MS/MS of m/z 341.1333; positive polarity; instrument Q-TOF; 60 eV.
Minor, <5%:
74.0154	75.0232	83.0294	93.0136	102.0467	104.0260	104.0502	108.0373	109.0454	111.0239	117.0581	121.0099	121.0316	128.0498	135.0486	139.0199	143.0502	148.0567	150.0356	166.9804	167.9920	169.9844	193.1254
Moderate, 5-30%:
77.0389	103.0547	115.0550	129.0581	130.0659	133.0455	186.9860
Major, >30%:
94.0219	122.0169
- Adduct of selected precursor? [M+H]+
- Uncharged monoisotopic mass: 340.1257
- PRECURSOR_FORMULA: C16H22FN2O3S+
- Assign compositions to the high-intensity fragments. 186.9860 C7H4FO3S+, 122.0169 C7H3FO+, 109.0454 C7H6F+, 94.0219 C6H3F+, 77.0389 C6H5+, 75.0232 C6H3+
- The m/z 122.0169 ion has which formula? C7H3FO+
- What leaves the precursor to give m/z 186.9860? C9H18N2
- Which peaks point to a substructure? 109.0454 = fluorobenzyl; 77.0389 = phenyl
- Formula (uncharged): C16H21FN2O3S
- What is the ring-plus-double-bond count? 7
- Which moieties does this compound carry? amide; sulfonamide; benzene ring; aryl fluoride
- Compound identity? 3-(cyclopropylsulfamoyl)-N-ethyl-4-fluoro-N-(2-methylprop-2-en-1-yl)benzamide
- Structure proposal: C=C(C)CN(CC)C(=O)c1ccc(F)c(S(=O)(=O)NC2CC2)c1
